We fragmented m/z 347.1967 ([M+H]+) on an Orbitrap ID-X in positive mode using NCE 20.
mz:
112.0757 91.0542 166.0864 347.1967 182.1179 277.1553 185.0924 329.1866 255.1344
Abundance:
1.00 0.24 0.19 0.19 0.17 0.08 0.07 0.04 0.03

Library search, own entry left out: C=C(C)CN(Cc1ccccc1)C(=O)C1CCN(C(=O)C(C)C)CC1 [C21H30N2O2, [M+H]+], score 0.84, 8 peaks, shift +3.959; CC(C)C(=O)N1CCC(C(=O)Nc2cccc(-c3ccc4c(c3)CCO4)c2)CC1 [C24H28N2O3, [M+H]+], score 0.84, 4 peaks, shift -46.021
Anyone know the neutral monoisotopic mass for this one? 346.1893
Suggest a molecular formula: C19H26N2O4
Precursor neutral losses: H2O (water) to 329.1866
Can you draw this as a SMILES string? CC(C)C(=O)N1CCC(C(=O)N(CC(=O)O)Cc2ccccc2)CC1
